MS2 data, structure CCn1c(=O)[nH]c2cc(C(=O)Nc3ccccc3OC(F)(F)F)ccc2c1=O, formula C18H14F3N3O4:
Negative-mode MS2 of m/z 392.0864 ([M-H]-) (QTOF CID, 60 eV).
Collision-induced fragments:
84.9909	999
115.0302	471
160.0274	89
161.0347	47
189.0665	311
Collision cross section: 186.3
